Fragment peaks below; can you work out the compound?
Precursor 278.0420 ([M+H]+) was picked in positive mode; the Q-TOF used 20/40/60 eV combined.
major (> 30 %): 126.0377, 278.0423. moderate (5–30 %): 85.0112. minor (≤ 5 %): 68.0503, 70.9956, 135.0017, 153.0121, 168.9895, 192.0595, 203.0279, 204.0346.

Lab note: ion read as [M+H]+, so M = 278.0420 - 1.0073 = 277.0347 Da.
Elemental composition C12H11N3OS2 (+1.3 ppm, RDBE 9), picked from 46 formulas within 10 ppm.
Main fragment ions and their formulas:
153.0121 C6H5N2OS+, loss of C6H7NS
135.0017 C6H3N2S+, loss of C6H9NOS
126.0377 C6H8NS+, loss of C6H4N2OS
Verdict: Cc1nc(C)c(Cn2cnc3sccc3c2=O)s1 (formula C12H11N3OS2).
